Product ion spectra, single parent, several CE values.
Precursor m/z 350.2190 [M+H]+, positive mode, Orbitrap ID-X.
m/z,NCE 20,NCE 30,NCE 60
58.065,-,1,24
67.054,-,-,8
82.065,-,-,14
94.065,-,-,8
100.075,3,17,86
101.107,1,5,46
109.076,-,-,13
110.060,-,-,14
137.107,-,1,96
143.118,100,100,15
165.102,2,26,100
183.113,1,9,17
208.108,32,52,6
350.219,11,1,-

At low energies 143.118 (C7H15N2O+) dominates the spectrum; 165.102 (C9H13N2O+) does so at high energies.
Question: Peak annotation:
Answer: 208.108 C10H14N3O2+, 183.113 C9H15N2O2+, 165.102 C9H13N2O+, 143.118 C7H15N2O+, 137.107 C8H13N2+, 110.060 C6H8NO+, 109.076 C6H9N2+, 101.107 C5H13N2+
Question: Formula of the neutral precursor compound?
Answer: C17H27N5O3
Question: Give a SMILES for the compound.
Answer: N1(C(=O)NCc2c(CC)c(CC)n[nH]c2=O)CCCN(C(C)=O)CC1
